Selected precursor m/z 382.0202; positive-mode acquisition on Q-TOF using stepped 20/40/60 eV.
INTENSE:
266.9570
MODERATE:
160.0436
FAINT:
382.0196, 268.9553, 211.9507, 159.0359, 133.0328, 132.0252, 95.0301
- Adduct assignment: [M+H]+
- How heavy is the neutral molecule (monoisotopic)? 381.0124
- Note: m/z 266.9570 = C10H5BrFN2O+
- Give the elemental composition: C15H13BrFN3O3
- functional_groups: carboxylic acid; amide; benzene ring; pyrazole; aryl fluoride; aryl bromide
- SMILES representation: Brc1cn(-c2ccc(F)cc2)nc1C(=O)N(CC(=O)O)C1CC1
